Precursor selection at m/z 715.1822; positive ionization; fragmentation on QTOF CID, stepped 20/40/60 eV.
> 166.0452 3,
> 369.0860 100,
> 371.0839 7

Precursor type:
[2M+Na]+
So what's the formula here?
C15H17F3N2O2S
Groups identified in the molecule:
alcohol; urea; benzene ring; thiophene; trifluoromethyl
Identify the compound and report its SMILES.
CC(NC(=O)NCCC(O)C(F)(F)F)c1csc2ccccc12
